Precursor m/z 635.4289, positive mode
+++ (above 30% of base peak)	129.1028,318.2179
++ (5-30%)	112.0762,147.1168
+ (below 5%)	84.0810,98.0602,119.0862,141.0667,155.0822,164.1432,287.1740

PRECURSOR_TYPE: [2M+H]+
What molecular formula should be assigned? C18H27N3O2
Structural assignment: Cc1cc(C)cc(CC(C)NC(=O)NC2CCC(=O)N(C)C2)c1
MS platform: Bruker timsTOF Pro 2
Energy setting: 20/40/60 eV combined
Collision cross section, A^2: 249.3
